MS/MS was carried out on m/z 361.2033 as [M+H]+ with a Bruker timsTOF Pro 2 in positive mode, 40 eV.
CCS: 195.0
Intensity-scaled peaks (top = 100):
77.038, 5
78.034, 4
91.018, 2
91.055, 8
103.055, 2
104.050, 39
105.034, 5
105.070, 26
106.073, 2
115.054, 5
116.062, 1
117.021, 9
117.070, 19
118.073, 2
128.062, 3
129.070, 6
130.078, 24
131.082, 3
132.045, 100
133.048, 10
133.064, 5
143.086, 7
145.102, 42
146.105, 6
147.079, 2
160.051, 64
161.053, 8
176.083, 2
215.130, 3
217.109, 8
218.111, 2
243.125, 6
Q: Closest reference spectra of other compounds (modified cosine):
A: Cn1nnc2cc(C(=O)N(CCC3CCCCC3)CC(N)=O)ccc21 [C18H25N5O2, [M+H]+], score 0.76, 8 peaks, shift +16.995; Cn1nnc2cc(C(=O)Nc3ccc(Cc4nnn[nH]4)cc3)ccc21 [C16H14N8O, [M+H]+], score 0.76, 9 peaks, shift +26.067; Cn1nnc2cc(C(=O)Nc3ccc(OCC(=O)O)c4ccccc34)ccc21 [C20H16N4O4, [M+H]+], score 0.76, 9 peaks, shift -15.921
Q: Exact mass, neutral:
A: 360.1950
Q: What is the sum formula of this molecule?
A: C22H24N4O
Q: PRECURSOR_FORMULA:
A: C22H25N4O+
Q: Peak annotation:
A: 160.051 C8H6N3O+, 145.102 C11H13+, 104.050 C7H6N+
Q: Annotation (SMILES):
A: Cc1ccccc1C1CC(N(C(=O)c2ccc3c(c2)nnn3C)C2CC2)C1
